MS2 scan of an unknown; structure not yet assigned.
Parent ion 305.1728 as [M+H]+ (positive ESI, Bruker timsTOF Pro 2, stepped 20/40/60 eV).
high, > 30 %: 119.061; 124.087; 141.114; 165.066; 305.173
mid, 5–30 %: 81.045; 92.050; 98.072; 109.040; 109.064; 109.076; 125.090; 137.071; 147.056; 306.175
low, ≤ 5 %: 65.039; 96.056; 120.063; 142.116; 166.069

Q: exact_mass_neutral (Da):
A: 304.1648
Q: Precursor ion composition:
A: C14H21N6O2+
Q: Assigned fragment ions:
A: 141.114 C6H13N4+, 124.087 C6H10N3+, 119.061 C7H7N2+
Q: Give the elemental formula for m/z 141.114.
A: C6H13N4+
Q: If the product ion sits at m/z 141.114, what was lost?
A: C8H8N2O2
Q: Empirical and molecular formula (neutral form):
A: C14H20N6O2
Q: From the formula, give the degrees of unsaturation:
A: 8
Q: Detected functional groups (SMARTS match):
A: amide, pyrazole
Q: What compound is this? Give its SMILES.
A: CCc1nc(C(C)NC(=O)c2c[nH]nc2C2CCOC2)n[nH]1
Q: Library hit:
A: N-[1-(5-ethyl-1H-1,2,4-triazol-3-yl)ethyl]-3-(oxolan-3-yl)-1H-pyrazole-4-carboxamide
